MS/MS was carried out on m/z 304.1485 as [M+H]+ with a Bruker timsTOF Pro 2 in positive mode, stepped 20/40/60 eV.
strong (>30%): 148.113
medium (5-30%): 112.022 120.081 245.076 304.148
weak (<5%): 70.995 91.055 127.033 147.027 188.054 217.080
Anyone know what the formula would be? C16H21N3OS. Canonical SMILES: CCN(C)C(C(=O)NCc1csc(C)n1)c1ccccc1.
